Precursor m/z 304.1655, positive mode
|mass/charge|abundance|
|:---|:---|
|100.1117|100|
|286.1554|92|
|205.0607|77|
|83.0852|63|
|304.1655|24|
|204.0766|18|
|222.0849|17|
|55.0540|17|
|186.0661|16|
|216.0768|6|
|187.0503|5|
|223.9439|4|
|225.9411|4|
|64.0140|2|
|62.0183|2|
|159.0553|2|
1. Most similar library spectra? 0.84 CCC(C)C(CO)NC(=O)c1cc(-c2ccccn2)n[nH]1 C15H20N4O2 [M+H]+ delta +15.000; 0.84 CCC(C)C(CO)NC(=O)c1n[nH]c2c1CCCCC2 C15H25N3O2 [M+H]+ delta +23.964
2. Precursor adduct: [M+H]+
3. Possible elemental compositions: C16H21N3O3 (-0.2 ppm), C12H25F3NO2P (+2.4 ppm), C9H21N9OS (-2.5 ppm), C13H22FN3O4 (-4.0 ppm); 12 CHNOPSFCl formulas within 5 ppm
4. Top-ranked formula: C16H21N3O3
5. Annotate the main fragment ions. 286.1554 C16H20N3O2+, 100.1117 C6H14N+, 83.0852 C6H11+
6. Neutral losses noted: H2O (water) to 286.1554
7. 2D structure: CCC(C)C(CO)NC(=O)c1nn(C)c(=O)c2ccccc12
8. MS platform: Orbitrap ID-X
9. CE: 20% (normalized)
